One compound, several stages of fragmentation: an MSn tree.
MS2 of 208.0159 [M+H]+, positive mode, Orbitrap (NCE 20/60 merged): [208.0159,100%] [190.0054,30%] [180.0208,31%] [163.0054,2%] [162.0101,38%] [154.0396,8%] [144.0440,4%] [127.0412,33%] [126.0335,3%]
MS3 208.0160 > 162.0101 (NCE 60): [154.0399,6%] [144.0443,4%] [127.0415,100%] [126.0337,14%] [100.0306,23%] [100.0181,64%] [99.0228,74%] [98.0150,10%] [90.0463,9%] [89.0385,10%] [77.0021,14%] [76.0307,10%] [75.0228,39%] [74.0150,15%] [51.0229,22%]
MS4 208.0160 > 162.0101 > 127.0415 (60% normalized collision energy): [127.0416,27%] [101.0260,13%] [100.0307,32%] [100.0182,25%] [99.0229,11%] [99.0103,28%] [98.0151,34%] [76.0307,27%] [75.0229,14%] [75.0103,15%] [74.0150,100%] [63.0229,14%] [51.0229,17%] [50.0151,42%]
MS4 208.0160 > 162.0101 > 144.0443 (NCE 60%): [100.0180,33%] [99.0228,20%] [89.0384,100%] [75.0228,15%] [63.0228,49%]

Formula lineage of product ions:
C10H7ClNO2+ -(CH2O2)-> C9H5ClN+ -(Cl)-> C9H5N+
Q: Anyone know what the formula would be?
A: C10H6ClNO2
Q: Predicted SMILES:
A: O=C(O)c1cc(Cl)cc2cccnc12
